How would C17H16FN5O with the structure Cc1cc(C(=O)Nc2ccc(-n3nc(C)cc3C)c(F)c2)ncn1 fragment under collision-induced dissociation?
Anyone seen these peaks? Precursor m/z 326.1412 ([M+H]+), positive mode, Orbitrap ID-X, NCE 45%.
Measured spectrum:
# mz	Abundance	annotation
93.0447	4	C5H5N2+
95.0604	13	C5H7N2+
192.0570	6
232.0884	100	C12H11FN3O+
